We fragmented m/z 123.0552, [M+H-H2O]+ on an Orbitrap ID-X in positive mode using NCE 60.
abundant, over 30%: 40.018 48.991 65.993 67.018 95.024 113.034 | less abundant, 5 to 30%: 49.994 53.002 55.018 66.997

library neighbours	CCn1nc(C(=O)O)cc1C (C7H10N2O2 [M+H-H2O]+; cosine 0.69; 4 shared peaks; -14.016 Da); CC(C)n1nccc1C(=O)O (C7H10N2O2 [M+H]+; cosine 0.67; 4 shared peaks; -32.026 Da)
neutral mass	140.0586
formula	C6H8N2O2
fragments	95.024 C4H3N2O+
neutral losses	C2H4 (ethylene) to 95.024
smiles	CCn1ccc(C(=O)O)n1
name	1-Ethyl-1H-pyrazole-3-carboxylic acid
